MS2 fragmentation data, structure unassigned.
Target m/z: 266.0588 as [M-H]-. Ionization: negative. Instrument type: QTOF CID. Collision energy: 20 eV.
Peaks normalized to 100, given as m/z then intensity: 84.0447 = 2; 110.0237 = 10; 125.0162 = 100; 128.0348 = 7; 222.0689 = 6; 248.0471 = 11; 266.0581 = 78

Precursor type [M-H]-; M(neutral) = 266.0588 + 1.0073 = 267.0661 Da.
Mass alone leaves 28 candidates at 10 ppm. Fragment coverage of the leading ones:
C12H14NO4P +0.1 ppm, 100%
C13H14ClNO3 -0.5 ppm, 100%
C11H10FN3O4 +2.0 ppm, 100%
C8H11F2N3O5 -2.2 ppm, 100%
C13H14ClNO3 or C12H14NO4P? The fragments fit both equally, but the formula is C13H14ClNO3 (-0.5 ppm, RDBE 7).
How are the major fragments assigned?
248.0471 C13H11ClNO2-, loss of water (H2O)
222.0689 C12H13ClNO-, loss of carbon dioxide (CO2)
128.0348 C5H6NO3-, loss of C8H7Cl
125.0162 C7H6Cl-, loss of C6H7NO3
110.0237 C5H4NO2-, loss of C8H9ClO
Bond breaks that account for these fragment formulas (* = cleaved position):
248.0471 *C(=O)C1CC1C(=O)NCCc1ccccc1Cl
222.0689 *C1CC1C(=O)NCCc1ccccc1Cl
128.0348 *NC(=O)C1CC1C(=O)O
125.0162 *Cc1ccccc1Cl
The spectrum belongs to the C13H14ClNO3 compound O=C(O)C1CC1C(=O)NCCc1ccccc1Cl.
Caveat: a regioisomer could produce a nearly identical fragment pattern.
